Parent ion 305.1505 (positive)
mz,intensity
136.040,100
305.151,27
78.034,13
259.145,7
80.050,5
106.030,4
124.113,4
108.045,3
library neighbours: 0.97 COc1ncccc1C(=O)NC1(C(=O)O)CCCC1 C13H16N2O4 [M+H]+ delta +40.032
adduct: [M+H]+
formula: C16H20N2O4
precursor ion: C16H21N2O4+
fragments: 259.145 C15H19N2O2+; 136.040 C7H6NO2+; 106.030 C6H4NO+; 80.050 C5H6N+; 78.034 C5H4N+
groups: carboxylic acid; amide; methoxy; pyridine; pyrrolidine
smiles: COc1ncccc1C(=O)N1C(C(=O)O)CC2CCCCC21
name: 1-(2-methoxypyridine-3-carbonyl)-octahydro-1H-indole-2-carboxylic acid
instrument: Bruker timsTOF Pro 2
collision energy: stepped 20/40/60 eV
ccs: 167.5
